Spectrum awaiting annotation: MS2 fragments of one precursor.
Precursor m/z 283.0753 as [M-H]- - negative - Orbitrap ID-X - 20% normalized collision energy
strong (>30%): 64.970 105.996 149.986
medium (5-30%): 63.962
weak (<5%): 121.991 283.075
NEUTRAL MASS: 284.0831
PRECURSOR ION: C12H15N2O4S-
FORMULA: C12H16N2O4S
SMILES: CC(NS(=O)(=O)N1CCc2ccccc2C1)C(=O)O
